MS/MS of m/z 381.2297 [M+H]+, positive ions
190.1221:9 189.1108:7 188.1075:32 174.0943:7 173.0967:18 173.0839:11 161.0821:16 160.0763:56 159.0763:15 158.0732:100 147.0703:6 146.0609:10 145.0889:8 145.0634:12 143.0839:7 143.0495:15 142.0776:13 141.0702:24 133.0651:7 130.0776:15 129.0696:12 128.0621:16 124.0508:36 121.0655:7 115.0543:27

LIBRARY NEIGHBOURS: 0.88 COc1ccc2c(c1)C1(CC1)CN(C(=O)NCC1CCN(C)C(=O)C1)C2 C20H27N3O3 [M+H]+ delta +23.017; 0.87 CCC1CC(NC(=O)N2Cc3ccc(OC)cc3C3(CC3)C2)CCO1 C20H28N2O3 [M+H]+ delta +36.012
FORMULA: C22H28N4O2
RDBE: 11
SMILES: COc1ccc2c(c1)C1(CC1)CN(C(=O)Nc1cc(C)n(C(C)C3CC3)n1)C2
INSTRUMENT: Bruker timsTOF Pro 2
COLLISION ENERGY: 60 eV
CCS: 203.6
